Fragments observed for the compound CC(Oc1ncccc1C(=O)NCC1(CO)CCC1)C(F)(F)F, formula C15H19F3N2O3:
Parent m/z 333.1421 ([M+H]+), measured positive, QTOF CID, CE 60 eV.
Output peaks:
{"mz_values": [77.020, 77.039, 78.034, 79.055, 81.070, 94.029, 96.025, 112.040, 122.024, 198.036, 218.043], "intensity_values": [3, 2, 3, 6, 5, 100, 6, 3, 96, 2, 4], "ion": ["C3H3F2+", "C6H5+", "", "", "C6H9+", "C5H4NO+", "", "", "", "C9H6F2NO2+", "C9H7F3NO2+"]}
